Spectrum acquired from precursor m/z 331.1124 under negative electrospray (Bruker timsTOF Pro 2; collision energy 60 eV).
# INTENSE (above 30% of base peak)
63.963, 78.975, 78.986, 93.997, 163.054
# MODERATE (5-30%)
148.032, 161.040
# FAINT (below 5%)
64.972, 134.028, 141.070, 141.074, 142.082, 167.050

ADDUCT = [M-H]-
NEUTRAL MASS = 332.1195
PRECURSOR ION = C17H19N2O3S-
FRAGMENTS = 163.054 C5H11N2O2S-; 93.997 CH4NO2S-; 63.963 O2S-
FORMULA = C17H20N2O3S
RDBE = 9
GROUPS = amide; sulfonamide; benzene ring; pyrrolidine
SMILES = CS(=O)(=O)NC1CCN(C(=O)Cc2cccc3ccccc23)C1
